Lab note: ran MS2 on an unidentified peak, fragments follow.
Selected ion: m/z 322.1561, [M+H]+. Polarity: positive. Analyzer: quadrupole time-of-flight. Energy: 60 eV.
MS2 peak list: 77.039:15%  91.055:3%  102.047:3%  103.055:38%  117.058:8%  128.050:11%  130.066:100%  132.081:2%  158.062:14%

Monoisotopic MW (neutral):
321.1477
Precursor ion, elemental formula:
C19H20N3O2+
Precursor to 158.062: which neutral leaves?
C9H12N2O
What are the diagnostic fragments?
77.039 = phenyl
Which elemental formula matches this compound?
C19H19N3O2
Unsaturation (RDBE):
12
functional_groups:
amide; benzene ring; indole
Which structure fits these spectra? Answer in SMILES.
CCC(=O)Nc1cccc(NC(=O)c2cccc3c2ccn3C)c1
